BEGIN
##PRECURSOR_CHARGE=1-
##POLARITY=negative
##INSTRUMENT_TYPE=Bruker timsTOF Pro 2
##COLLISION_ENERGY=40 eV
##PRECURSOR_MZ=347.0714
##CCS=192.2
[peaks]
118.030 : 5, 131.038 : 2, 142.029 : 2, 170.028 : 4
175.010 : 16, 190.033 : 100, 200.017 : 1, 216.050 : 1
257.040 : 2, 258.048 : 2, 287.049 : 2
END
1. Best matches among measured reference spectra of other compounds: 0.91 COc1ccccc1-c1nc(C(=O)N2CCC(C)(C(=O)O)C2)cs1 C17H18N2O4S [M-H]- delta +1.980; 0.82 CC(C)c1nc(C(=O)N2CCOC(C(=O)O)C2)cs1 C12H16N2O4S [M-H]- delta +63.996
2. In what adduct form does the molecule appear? [M-H]-
3. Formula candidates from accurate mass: C16H16N2O5S (+2.0 ppm), C14H18F2N2O2S2 (+2.6 ppm), C13H14F2N2O7 (+5.1 ppm), C18H14F2O5 (-6.5 ppm); 113 CHNOPSFCl formulas within 10 ppm
4. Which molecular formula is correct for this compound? C16H16N2O5S
5. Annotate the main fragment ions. 190.033 C10H8NOS-, 175.010 C9H5NOS-
6. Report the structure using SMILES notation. COc1ccc(-c2nc(C(=O)N3CCOCC3C(=O)O)cs2)cc1
